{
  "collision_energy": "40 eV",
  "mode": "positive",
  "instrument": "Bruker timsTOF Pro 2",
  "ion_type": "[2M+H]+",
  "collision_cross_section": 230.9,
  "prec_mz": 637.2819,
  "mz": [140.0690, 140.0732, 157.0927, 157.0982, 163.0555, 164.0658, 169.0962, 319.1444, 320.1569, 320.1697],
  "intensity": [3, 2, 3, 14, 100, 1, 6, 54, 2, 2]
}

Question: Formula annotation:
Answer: C17H19FN2O3
Question: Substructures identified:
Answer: amide; lactam; benzene ring; furan; aryl fluoride
Question: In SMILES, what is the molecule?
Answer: Cc1c(CNC(=O)C2CCN(C)C(=O)C2)oc2ccc(F)cc12
